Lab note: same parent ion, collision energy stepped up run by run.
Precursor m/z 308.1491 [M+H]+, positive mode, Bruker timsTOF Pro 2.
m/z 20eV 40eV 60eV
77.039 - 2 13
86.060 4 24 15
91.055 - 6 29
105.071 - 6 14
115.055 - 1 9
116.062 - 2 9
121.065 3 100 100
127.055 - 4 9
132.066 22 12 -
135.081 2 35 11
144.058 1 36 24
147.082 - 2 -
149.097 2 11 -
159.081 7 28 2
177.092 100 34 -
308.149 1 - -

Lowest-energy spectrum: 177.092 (C11H13O2+) on top. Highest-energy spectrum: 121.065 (C8H9O+) on top.
Formula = C16H21NO5
Smiles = O=C(CCCc1ccc(OC)cc1)N1CCOCC1C(=O)O
Name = 4-[4-(4-methoxyphenyl)butanoyl]morpholine-3-carboxylic acid
